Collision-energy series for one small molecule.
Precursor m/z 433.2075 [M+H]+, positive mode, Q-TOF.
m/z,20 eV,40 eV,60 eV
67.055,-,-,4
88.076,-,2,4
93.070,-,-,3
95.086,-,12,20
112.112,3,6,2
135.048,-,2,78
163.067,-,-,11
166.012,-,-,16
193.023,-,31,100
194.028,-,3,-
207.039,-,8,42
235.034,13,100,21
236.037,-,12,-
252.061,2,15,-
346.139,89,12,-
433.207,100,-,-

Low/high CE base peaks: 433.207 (C22H30FN4O2S+) / 193.023 (C9H6FN2S+).
1. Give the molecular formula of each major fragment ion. 346.139 C18H21FN3OS+, 252.061 C11H11FN3OS+, 235.034 C11H8FN2OS+, 207.039 C10H8FN2S+, 193.023 C9H6FN2S+, 163.067 C9H8FN2+, 95.086 C7H11+
2. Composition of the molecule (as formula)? C22H29FN4O2S
3. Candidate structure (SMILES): O=C(CSc1ncc(-c2ccc(F)cc2)[nH]1)NCC1(N2CCOCC2)CCCCC1
